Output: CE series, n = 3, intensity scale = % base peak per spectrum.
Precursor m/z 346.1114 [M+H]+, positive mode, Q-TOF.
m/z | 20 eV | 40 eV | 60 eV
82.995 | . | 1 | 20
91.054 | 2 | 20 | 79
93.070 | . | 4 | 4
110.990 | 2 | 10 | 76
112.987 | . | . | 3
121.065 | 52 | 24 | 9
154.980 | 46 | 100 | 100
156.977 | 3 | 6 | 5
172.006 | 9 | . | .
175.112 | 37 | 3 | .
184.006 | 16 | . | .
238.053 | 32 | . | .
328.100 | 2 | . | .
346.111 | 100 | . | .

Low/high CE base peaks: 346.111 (C18H20NO4S+) / 154.980 (C6H3O3S+).
Assign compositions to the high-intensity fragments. 238.053 C11H12NO3S+, 184.006 C7H6NO3S+, 175.112 C12H15O+, 154.980 C6H3O3S+, 121.065 C8H9O+, 110.990 C5H3OS+, 91.054 C7H7+, 82.995 C4H3S+
Elemental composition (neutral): C18H19NO4S
Structure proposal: COc1ccccc1CC1CCCN1C(=O)c1ccc(C(=O)O)s1
